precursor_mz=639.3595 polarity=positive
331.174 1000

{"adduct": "[2M+Na]+", "neutral_mass": "308.1848", "formula": "C15H24N4O3", "fragments": "331.174 C15H24N4NaO3+", "rdbe": "6", "instrument": "Bruker timsTOF Pro 2", "collision_energy": "20 eV", "ccs": "242.5"}
